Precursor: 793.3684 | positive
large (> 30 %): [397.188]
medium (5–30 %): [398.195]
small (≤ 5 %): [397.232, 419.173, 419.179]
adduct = [2M+H]+
formula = C21H24N4O4
fragments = 397.188 C21H25N4O4+
instrument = Bruker timsTOF Pro 2
collision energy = 20 eV
ccs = 276.3
